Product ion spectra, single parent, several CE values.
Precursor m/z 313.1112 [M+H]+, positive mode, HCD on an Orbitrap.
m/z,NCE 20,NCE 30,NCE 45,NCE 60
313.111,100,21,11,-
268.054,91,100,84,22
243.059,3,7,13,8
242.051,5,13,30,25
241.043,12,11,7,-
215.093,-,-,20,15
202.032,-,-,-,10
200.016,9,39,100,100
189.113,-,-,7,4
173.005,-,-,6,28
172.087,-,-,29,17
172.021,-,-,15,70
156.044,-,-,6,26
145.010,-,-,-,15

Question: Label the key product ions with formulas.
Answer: 268.054 C14H10N3OS+, 243.059 C13H11N2OS+, 242.051 C13H10N2OS+, 241.043 C13H9N2OS+
Question: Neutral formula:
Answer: C16H16N4OS
Question: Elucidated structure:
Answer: Cc1nc2sc(-c3ccccc3)cc2c(=O)n1N=CN(C)C
